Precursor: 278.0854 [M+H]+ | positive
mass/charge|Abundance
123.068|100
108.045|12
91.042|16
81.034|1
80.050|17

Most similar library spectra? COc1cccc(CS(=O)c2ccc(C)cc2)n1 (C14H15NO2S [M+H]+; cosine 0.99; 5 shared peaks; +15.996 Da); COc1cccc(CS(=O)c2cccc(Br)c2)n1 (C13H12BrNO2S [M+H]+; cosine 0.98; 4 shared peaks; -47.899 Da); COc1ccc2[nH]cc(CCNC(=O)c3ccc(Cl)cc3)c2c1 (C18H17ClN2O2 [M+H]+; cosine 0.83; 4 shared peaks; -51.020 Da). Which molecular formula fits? C14H15NO3S. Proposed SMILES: c1ccc(CS(=O)c2cccc(OC)c2)nc1OC. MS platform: Bruker timsTOF Pro 2. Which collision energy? stepped 20/40/60 eV.
